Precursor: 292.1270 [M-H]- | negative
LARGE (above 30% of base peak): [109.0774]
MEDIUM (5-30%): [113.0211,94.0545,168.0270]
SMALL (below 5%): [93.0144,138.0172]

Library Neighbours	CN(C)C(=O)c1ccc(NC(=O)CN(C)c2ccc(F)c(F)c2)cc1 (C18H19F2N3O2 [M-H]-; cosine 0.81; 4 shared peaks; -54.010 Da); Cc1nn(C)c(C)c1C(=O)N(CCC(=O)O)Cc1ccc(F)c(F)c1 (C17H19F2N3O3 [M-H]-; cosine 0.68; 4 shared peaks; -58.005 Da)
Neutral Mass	293.1340
Formula	C15H17F2N3O
Fragments	168.0270 C8H4F2NO-; 113.0211 C6H3F2-; 109.0774 C6H9N2-; 93.0144 C6H2F-
Smiles	c1cn(CC(=O)NCc2cc(F)cc(F)c2)c(C(C)C)n1
Name	N-[(3,5-difluorophenyl)methyl]-2-[2-(propan-2-yl)-1H-imidazol-1-yl]acetamide
Instrument	Bruker timsTOF Pro 2
Collision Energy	40 eV
Ccs	169.5
